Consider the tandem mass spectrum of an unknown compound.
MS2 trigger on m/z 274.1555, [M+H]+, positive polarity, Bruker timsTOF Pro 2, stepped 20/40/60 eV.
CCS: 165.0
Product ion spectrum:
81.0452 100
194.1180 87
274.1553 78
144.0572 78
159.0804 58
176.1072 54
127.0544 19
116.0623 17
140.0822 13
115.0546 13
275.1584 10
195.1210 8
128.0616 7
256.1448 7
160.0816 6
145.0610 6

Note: [M+H]+ assumed; M = 274.1555 - 1.0073 = 273.1482 Da.
10 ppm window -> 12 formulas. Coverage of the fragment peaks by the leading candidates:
C8H19N9S -0.7 ppm, 39%
C15H19N3O2 +1.8 ppm, 94%
C12H20FN3O3 -2.4 ppm, 65%
C10H20ClN7 +5.0 ppm, 78%
C8H16FN9O +7.5 ppm, 77%
Under C15H19N3O2, m/z 256.1448 reads as C15H18N3O+; under C10H20ClN7 it has no valid formula.
Formula C15H19N3O2 matches the most product ion signal (+1.8 ppm, 8 rings plus double bonds).
What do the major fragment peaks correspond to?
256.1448 C15H18N3O+, loss of water (H2O)
194.1180 C11H16NO2+, loss of C4H4N2
176.1072 C11H14NO+, loss of C4H6N2O
159.0804 C11H11O+, loss of C4H9N3O
140.0822 C6H10N3O+, loss of C9H10O
127.0544 C10H7+, loss of C5H13N3O2
116.0623 C9H8+, loss of C6H12N3O2
115.0546 C9H7+, loss of C6H13N3O2
81.0452 C4H5N2+, loss of C11H15NO2
Portions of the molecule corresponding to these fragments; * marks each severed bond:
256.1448 *C1CC(c2cccc(OC)c2)N(Cc2c[nH]cn2)C1
194.1180 *N1CC(O)CC1c1cccc(OC)c1
140.0822 *C(O)CN(*)Cc1c[nH]cn1
81.0452 *Cc1c[nH]cn1
Verdict: 1-[(1H-imidazol-4-yl)methyl]-5-(3-methoxyphenyl)pyrrolidin-3-ol, formula C15H19N3O2, SMILES COc1cccc(C2CC(O)CN2Cc2c[nH]cn2)c1.
